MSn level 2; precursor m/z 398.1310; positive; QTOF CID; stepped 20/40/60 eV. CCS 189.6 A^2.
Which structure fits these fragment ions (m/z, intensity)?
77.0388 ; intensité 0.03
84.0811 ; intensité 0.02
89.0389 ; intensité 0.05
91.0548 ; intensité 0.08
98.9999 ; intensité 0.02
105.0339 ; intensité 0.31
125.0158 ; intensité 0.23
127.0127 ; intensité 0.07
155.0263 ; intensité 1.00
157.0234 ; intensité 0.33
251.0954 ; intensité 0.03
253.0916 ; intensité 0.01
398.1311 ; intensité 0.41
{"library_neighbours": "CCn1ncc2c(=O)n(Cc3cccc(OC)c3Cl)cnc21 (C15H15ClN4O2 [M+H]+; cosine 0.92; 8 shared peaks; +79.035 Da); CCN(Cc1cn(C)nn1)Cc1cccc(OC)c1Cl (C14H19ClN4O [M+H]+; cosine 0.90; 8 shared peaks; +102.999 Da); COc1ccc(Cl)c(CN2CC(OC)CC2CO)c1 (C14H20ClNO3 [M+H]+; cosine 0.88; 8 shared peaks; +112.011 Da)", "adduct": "[M+H]+", "candidate_formulas": "C13H21F2N5O5S (+1.5 ppm), C16H15N9O4 (-2.5 ppm), C18H24ClN3O3S (+2.6 ppm), C20H25Cl2NO3 (+6.5 ppm); 152 CHNOPSFCl formulas within 10 ppm", "formula": "C18H24ClN3O3S", "precursor_ion": "C18H25ClN3O3S+", "fragments": "155.0263 C8H8ClO+, 125.0158 C7H6Cl+, 105.0339 C7H5O+, 91.0548 C7H7+, 89.0389 C7H5+", "diagnostic_ions": "125.0158 = chlorobenzyl, 91.0548 = benzyl/tropylium, 77.0388 = phenyl", "groups": "methoxy; sulfonamide; benzene ring; pyrazole; aryl chloride", "smiles": "CCN(C1CC1)S(=O)(=O)c1c(C)nn(Cc2cccc(OC)c2Cl)c1C", "name": "1-[(2-chloro-3-methoxyphenyl)methyl]-N-cyclopropyl-N-ethyl-3,5-dimethyl-1H-pyrazole-4-sulfonamide"}
